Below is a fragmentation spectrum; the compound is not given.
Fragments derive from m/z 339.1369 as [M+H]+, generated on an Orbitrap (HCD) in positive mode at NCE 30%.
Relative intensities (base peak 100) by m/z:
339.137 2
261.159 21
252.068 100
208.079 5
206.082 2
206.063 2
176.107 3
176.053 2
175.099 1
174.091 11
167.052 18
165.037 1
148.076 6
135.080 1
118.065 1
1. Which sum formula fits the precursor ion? C16H23N2O4S+
2. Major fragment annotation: 261.159 C15H21N2O2+; 252.068 C12H14NO3S+; 167.052 C9H11OS+
3. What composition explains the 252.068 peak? C12H14NO3S+
4. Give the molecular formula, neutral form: C16H22N2O4S
5. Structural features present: carboxylic acid, methoxy, secondary amine, tertiary amine, thioether, benzene ring, morpholine
6. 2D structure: COc1ccc(C2NC(C(=O)O)CS2)cc1CN1CCOCC1
